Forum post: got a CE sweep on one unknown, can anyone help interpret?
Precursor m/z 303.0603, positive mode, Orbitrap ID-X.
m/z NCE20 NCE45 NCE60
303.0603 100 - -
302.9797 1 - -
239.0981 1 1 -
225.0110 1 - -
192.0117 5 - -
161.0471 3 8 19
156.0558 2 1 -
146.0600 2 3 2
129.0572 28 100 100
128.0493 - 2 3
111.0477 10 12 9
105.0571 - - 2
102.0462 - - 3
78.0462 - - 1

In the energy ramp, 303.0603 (C15H12FN2O2S+) starts as the base peak and 129.0572 (C9H7N+) ends as it.
ADDUCT	[M+H]+
FRAGMENTS	129.0572 C9H7N+
FORMULA	C15H11FN2O2S
SMILES	O=S(=O)(Nc1cccc(F)c1)c1ccc2ncccc2c1
